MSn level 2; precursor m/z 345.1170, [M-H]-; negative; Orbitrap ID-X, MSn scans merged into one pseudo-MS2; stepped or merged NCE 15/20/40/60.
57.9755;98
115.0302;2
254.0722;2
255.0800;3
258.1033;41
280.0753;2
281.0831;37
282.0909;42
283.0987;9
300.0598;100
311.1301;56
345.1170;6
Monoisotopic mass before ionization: 346.1252
Determine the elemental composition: C20H18N4S
Fragment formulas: 300.0598 C18H10N3S-, 258.1033 C17H12N3-, 57.9755 CNS-
Rings/DBs: 14
What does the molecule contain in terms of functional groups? aniline nitrogen, benzene ring, pyridine, indole
Proposed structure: CCNC(=S)Nc1ccc(-c2nccc3c2[nH]c2ccccc23)cc1
